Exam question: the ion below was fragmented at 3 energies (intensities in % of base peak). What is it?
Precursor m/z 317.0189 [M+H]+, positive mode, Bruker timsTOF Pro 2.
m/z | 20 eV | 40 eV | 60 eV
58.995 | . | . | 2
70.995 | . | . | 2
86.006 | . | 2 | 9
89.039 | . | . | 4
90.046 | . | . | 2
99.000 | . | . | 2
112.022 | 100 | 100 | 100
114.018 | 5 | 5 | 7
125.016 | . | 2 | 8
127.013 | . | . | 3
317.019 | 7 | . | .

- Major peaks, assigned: 112.022 C5H6NS+
- Which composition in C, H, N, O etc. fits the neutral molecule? C12H13ClN2O2S2
- Candidate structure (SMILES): Cc1ccc(Cl)cc1S(=O)(=O)NC(C)c1nccs1
- Name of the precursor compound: 5-chloro-2-methyl-N-[(1S)-1-(1,3-thiazol-2-yl)ethyl]benzene-1-sulfonamide
